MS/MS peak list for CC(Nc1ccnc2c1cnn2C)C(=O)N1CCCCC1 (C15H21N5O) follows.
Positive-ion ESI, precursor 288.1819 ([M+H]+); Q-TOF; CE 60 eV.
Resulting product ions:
105.0458 86
131.0612 160
133.0643 525
148.0860 161
159.0682 110 C8H7N4+
160.0752 88
175.0990 999 C9H11N4+
